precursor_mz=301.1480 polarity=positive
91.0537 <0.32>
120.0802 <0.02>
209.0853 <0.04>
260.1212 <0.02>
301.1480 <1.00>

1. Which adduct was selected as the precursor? [M+H]+
2. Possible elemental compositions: C16H20N4S (-0.5 ppm), C10H19F3N4O3 (-0.7 ppm), C13H18F2N4O2 (+3.1 ppm), C15H24O4S (+4.0 ppm); 16 CHNOPSFCl formulas within 5 ppm
3. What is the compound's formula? C16H20N4S
4. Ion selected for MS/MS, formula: C16H21N4S+
5. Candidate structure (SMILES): Cc1nsc(N2CC3CN(Cc4ccccc4)CC3C2)n1
6. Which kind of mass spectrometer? Orbitrap ID-X
7. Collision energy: NCE 20%
